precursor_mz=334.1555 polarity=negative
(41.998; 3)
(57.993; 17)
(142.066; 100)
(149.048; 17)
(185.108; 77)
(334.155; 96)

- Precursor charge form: [M-H]-
- Which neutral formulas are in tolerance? C20H21N3O2 (-1.8 ppm), C14H26ClF4NO (-3.4 ppm), C9H23F2N5O6 (+3.4 ppm), C13H26FN5S2 (+4.2 ppm); 18 CHNOPSFCl formulas within 5 ppm
- What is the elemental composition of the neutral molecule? C20H21N3O2
- Ion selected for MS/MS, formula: C20H20N3O2-
- Determine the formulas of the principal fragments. 185.108 C12H13N2-, 149.048 C8H7NO2-, 142.066 C10H8N-, 57.993 CNO2-, 41.998 CNO-
- What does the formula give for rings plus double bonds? 12
- What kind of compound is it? Organoheterocyclic compounds > Indoles and derivatives > N-alkylindoles
- Best-matching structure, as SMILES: CN1CCc2c(c3ccccc3n2Cc2ccc(C(=O)NO)cc2)C1
- Any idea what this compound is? Tubastatin A
- Instrument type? Orbitrap ID-X, MSn scans merged into one pseudo-MS2
- Energy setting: NCE 20/40/45/60 merged
